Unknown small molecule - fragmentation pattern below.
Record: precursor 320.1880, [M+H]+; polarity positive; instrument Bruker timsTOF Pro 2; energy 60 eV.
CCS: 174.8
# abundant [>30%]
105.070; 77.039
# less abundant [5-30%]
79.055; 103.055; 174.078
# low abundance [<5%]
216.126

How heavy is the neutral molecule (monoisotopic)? 319.1797
Precursor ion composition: C19H22N5+
For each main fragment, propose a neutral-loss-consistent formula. 174.078 C8H8N5+; 105.070 C8H9+; 103.055 C8H7+; 79.055 C6H7+; 77.039 C6H5+
Which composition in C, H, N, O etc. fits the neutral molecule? C19H21N5
Which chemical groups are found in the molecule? aniline nitrogen; benzene ring; pyridine; pyrrolidine
Tentative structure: Cc1ccccc1Cn1c(-c2ccccn2)nnc1N1CCCC1
